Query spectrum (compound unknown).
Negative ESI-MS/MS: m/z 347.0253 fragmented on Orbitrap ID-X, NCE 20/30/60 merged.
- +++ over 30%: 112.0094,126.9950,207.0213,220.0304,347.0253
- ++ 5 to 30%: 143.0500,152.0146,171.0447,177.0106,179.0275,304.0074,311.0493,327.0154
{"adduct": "[M-H]-", "formula": "C16H13ClN2O3S", "smiles": "O(Cc1ccc(C(=O)Nc2ncc(C)s2)o1)c1ccccc1Cl", "name": "5-[(2-chlorophenoxy)methyl]-N-(5-methyl-1,3-thiazol-2-yl)furan-2-carboxamide"}
